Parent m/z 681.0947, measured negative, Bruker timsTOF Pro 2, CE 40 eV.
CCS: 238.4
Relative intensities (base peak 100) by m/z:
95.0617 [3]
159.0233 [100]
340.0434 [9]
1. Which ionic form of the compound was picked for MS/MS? [2M-H]-
2. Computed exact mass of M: 341.0504
3. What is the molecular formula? C13H15N3O4S2
4. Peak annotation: 340.0434 C13H14N3O4S2-, 159.0233 C5H7N2O2S-, 95.0617 C5H7N2-
5. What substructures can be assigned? carboxylic acid, sulfonamide, thiophene, pyrazole
6. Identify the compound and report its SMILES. Cc1c(S(=O)(=O)N2CCc3sccc3C2C(=O)O)cnn1C
